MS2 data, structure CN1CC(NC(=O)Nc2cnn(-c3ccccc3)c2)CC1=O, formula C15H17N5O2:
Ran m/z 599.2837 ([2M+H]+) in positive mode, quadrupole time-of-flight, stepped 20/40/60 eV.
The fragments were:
- 300.146/100% [C15H18N5O2+]
- 98.061/21% [C5H8NO+]
- 203.093/15% [C10H11N4O+]
- 160.089/9%
- 186.068/6% [C10H8N3O+]
- 141.066/2% [C6H9N2O2+]
Collision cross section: 238.4
